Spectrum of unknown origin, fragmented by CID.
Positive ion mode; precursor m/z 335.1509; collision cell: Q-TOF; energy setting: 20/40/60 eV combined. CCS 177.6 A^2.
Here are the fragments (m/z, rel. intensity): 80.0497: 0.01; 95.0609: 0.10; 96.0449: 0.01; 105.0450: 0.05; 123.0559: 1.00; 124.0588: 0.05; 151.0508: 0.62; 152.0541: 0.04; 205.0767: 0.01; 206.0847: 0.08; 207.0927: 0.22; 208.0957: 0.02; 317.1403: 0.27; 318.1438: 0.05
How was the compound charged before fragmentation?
[M+H]+
What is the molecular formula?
C19H18N4O2
Tentative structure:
O=C(Cn1nc(C)ccc1=O)Nc1ccccc1Nc1ccccc1
Compound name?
2-(3-methyl-6-oxo-1,6-dihydropyridazin-1-yl)-N-[2-(phenylamino)phenyl]acetamide
